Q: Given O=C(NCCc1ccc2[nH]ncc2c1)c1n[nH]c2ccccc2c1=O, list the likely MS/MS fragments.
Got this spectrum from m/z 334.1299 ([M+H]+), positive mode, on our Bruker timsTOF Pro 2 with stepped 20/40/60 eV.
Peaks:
<pre>
145.0766; I=100
334.1304; I=77
145.0404; I=31
117.0518; I=17
118.0657; I=15
173.0350; I=15
90.0347; I=13
91.0547; I=13
162.1033; I=8
128.0502; I=6
89.0393; I=4
316.1201; I=3
119.0630; I=3
144.0691; I=3
190.0619; I=2
</pre>
Collision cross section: 176.7
